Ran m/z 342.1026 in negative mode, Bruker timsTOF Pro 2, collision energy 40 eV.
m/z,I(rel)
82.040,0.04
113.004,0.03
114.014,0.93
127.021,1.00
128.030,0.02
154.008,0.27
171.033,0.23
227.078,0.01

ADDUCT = [M-H]-
NEUTRAL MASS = 343.1103
PRECURSOR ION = C16H16N5O2S-
FRAGMENTS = 171.033 C5H7N4OS-, 154.008 C5H4N3OS-, 114.014 C3H4N3S-, 82.040 C3H4N3-
FORMULA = C16H17N5O2S
RDBE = 11
GROUPS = amide; thioether; benzene ring
SMILES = Cc1nnc(SC(C)c2ncc(-c3ccccc3)o2)n1CC(N)=O
